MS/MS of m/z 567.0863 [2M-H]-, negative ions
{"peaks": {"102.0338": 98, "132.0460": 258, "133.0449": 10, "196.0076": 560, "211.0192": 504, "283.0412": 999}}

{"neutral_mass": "284.0467", "formula": "C11H12N2O5S", "precursor_ion": "C22H23N4O10S2-", "fragments": "196.0076 C8H6NO3S-; 132.0460 C8H6NO-; 102.0338 C7H4N-", "smiles": "COc1cc(C#N)ccc1S(=O)(=O)NC(C)C(=O)O", "name": "(2S)-2-(4-cyano-2-methoxybenzenesulfonamido)propanoic acid", "instrument": "Bruker timsTOF Pro 2", "collision_energy": "40 eV", "ccs": "215.8"}
